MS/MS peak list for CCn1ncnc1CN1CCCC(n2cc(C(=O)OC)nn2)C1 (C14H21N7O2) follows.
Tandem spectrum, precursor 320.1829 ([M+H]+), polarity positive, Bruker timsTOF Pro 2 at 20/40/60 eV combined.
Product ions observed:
82.041;3 C3H4N3+,
94.066;2 C6H8N+,
96.081;54 C6H10N+,
110.072;6 C5H8N3+,
165.114;4 C8H13N4+,
193.146;100 C10H17N4+,
195.113;2,
223.120;2 C10H15N4O2+,
320.183;6 C14H22N7O2+
